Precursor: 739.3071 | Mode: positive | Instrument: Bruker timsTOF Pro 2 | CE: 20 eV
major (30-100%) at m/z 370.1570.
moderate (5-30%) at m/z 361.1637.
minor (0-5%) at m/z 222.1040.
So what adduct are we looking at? [2M+H]+
Anyone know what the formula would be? C20H20FN3O3
Suggested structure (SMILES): CC(NC(=O)NCCc1c[nH]c2ccc(F)cc12)c1ccc2c(c1)OCO2
